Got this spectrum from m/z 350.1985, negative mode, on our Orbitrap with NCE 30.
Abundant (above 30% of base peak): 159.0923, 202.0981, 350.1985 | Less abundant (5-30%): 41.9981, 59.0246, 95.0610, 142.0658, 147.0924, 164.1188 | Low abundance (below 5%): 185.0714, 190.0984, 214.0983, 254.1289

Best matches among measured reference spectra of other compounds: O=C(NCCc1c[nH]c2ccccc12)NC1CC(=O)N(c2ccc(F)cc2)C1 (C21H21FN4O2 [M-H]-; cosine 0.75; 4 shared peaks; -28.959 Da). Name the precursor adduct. [M-H]-. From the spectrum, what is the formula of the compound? C20H25N5O. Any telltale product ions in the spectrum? 41.9981 = cyanate. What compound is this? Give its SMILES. N(CCc1c[nH]c2ccccc12)C(=O)N1CCCC1c1c(C)n[nH]c1C. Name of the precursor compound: 2-(3,5-dimethyl-1H-pyrazol-4-yl)-N-[2-(1H-indol-3-yl)ethyl]pyrrolidine-1-carboxamide.
